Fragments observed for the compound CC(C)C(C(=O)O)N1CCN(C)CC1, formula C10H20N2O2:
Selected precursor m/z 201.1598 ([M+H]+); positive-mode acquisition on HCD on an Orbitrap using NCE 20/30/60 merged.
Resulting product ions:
MAJOR (above 30% of base peak): 155.154 [C9H19N2+] / 201.160 [C10H21N2O2+] / 58.065 [C3H8N+] | MODERATE (5-30%): 70.065 [C4H8N+] / 112.112 [C7H14N+] / 56.049 [C3H6N+] / 42.034 [C2H4N+] / 98.084 [C5H10N2+] / 57.070 [C4H9+] / 101.107 [C5H13N2+] | MINOR (below 5%): 55.054 [C4H7+] / 100.099 [C5H12N2+] / 98.096 [C6H12N+]
